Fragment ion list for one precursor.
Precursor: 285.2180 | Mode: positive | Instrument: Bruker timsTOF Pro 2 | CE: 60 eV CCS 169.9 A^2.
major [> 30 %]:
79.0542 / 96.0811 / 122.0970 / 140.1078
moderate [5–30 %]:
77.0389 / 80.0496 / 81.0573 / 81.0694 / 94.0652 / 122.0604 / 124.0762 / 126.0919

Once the [M+H]+ adduct is accounted for, M = 285.2180 - 1.0073 = 284.2107 Da.
There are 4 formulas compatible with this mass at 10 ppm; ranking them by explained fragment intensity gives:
C15H28N2O3 +2.6 ppm, 90%
C13H25FN6 -6.2 ppm, 73%
C8H25FN8O2 +8.0 ppm, 5%
C15H28F4 -7.0 ppm, 0%
m/z 140.1078 -> C8H14NO+ (from C15H28N2O3); no match within C13H25FN6.
Formula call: C15H28N2O3 | +2.6 ppm | RDBE 3
Candidate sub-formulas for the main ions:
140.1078 C8H14NO+, loss of C7H15NO2
126.0919 C7H12NO+, loss of C8H17NO2
122.0970 C8H12N+, loss of C7H17NO3
122.0604 C7H8NO+, loss of C8H21NO2
96.0811 C6H10N+, loss of C9H19NO3
94.0652 C6H8N+, loss of C9H21NO3
79.0542 C6H7+, loss of C9H22N2O3
So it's N1(CCOCC2CCCC2)CCCC(O)(CC(N)=O)C1, which fits C15H28N2O3.
Note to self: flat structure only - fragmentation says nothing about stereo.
